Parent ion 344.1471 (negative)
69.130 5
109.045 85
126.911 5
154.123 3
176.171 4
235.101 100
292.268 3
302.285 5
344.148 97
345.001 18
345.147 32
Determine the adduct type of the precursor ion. [M-H]-
Determine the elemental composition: C20H21F2NO2
Give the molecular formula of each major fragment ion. 235.101 C13H14FNO2-; 109.045 C7H6F-
Structure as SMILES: O=C(NC(Cc1cccc(F)c1)c1cccc(F)c1)C1CCOCC1
Which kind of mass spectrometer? Bruker timsTOF Pro 2
Collision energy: stepped 20/40/60 eV
Collision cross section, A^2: 183.8
